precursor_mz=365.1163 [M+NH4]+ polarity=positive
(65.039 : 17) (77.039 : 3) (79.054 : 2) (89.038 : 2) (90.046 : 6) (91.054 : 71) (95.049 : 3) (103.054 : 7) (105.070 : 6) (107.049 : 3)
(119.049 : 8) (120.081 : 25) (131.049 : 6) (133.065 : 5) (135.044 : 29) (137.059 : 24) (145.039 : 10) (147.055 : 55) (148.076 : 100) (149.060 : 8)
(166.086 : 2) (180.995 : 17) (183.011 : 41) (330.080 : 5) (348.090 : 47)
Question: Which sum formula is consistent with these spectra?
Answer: C17H17NO5S
Question: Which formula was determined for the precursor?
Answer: C17H21N2O5S+
Question: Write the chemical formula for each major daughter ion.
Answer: 348.090 C17H18NO5S+; 183.011 C8H7O3S+; 180.995 C8H5O3S+; 148.076 C9H10NO+; 137.059 C8H9O2+; 135.044 C8H7O2+; 120.081 C8H10N+; 91.054 C7H7+
Question: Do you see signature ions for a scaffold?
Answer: 91.054 = benzyl/tropylium
Question: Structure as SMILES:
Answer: c1(C(=O)O)cccc(CCNS(=O)(=O)c2ccc3c(c2)CCO3)c1
Question: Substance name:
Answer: 3-[2-(2,3-dihydro-1-benzofuran-5-sulfonamido)ethyl]benzoic acid
Question: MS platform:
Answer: Orbitrap ID-X, MSn scans merged into one pseudo-MS2
Question: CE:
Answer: stepped or merged NCE 15/20/40/60
